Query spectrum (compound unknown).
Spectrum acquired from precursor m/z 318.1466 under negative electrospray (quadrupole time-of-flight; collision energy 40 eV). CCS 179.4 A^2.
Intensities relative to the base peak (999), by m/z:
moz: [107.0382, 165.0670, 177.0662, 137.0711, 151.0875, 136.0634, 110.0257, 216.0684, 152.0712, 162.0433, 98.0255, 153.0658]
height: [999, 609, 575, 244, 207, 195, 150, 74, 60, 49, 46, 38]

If [M-H]- is correct, the neutral compound is 318.1466 + 1.0073 = 319.1539 Da.
30 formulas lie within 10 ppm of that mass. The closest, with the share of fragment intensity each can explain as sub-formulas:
C9H21N9O2S 0.0 ppm, 100%
C16H21N3O4 +2.1 ppm, 100%
C11H22ClN7O2 +4.8 ppm, 100%
C10H22N7O3P +5.3 ppm, 100%
C9H18FN9O3 +6.9 ppm, 100%
Fragment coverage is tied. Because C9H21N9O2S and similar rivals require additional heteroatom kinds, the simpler C16H21N3O4 is chosen (+2.1 ppm; RDBE 8).
Annotated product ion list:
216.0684 C12H10NO3-, loss of C4H10N2O
177.0662 C9H9N2O2-, loss of C7H11NO2
165.0670 C8H9N2O2-, loss of C8H11NO2
162.0433 C8H6N2O2-, loss of C8H14NO2
152.0712 C8H10NO2-, loss of C8H10N2O2
151.0875 C8H11N2O-, loss of C8H9NO3
137.0711 C7H9N2O-, loss of C9H11NO3
110.0257 C5H4NO2-, loss of C11H16N2O2
107.0382 C6H5NO-, loss of C10H15N2O3
For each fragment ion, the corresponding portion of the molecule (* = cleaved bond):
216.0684 *C(=O)C1CC(=O)N(c2ccccc2OC)C1
165.0670 *N1CC(C(=O)NC(*)(C)C)CC1=O
152.0712 *C(=O)N(*)c1ccccc1OC
110.0257 *C(=O)C1CC(=O)N(*)C1
Formula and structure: C16H21N3O4; COc1ccccc1N1CC(C(=O)NC(C)(C)C(N)=O)CC1=O
